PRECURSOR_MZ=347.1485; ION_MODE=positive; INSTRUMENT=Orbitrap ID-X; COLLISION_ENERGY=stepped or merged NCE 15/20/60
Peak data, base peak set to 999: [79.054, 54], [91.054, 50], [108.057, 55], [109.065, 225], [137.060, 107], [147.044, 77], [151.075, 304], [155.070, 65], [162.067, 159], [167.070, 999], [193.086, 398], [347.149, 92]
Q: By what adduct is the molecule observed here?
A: [M+H]+
Q: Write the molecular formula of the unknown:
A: C19H22O6
Q: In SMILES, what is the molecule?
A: COc1cc(OC)c2c(c1)OC(c1ccc(OC)c(OC)c1)C(O)C2
Q: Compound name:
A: Catechin tetramethylether
